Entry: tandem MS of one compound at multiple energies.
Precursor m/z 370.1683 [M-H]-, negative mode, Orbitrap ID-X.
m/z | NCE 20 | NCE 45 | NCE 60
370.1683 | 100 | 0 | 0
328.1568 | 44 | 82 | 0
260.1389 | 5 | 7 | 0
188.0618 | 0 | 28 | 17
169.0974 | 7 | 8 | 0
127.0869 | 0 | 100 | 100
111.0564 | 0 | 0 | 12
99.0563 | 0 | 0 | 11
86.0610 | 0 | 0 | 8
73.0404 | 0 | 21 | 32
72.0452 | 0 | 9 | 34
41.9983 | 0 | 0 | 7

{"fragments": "328.1568 C17H19FN5O-, 111.0564 C5H7N2O-, 99.0563 C4H7N2O-, 73.0404 C2H5N2O-, 72.0452 C3H6NO-", "formula": "C19H22FN5O2", "smiles": "CC(=O)NCC(=O)NC1CCN(c2ccc(-c3cccc(F)c3)nn2)CC1"}
